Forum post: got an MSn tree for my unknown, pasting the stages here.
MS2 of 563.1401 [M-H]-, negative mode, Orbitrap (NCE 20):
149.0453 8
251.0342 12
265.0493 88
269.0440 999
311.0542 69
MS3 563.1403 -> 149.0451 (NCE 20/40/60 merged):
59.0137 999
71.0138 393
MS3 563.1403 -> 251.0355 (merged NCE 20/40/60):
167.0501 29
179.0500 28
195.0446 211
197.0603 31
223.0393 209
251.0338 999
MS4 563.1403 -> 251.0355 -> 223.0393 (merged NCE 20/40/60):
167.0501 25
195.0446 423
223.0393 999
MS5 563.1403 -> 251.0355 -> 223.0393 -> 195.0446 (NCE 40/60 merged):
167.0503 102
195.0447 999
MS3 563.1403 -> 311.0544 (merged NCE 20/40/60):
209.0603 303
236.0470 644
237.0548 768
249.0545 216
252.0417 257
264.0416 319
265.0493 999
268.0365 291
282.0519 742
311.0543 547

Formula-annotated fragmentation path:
C26H27O14- -(C21H18O9)-> C5H9O5-
C26H27O14- -(C11H20O10)-> C15H7O4- -(CO)-> C14H7O3- -(CO)-> C13H7O2-
C26H27O14- -(C9H16O8)-> C17H11O6-
Question: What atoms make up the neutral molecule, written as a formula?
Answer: C26H28O14
Question: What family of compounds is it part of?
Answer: Benzenoids > Anthracenes > Anthraquinones
Question: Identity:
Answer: Lucidin-3-O-primveroside
Question: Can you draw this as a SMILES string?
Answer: O=C1c2ccccc2C(=O)c2c1cc(OC1OC(COC3OCC(O)C(O)C3O)C(O)C(O)C1O)c(CO)c2O
Question: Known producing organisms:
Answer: Rubia tinctorum, Rubia yunnanensis and others
